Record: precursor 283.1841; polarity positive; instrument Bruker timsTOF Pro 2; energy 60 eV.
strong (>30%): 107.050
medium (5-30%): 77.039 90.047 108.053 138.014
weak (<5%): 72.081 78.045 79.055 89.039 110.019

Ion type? [M+H]+. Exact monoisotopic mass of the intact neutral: 282.1766. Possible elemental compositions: C15H26N2OS (+0.8 ppm), C14H28ClFO2 (+2.3 ppm), C12H27FN2O2S (-3.2 ppm), C17H27ClO (+6.3 ppm); 14 CHNOPSFCl formulas within 10 ppm. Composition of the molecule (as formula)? C15H26N2OS. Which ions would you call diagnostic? 77.039 = phenyl. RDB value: 4. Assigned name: (1-{[(4-methanesulfinylphenyl)methyl]amino}-3-methylbutan-2-yl)dimethylamine. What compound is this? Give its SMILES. CC(C)C(CNCc1ccc(S(C)=O)cc1)N(C)C.
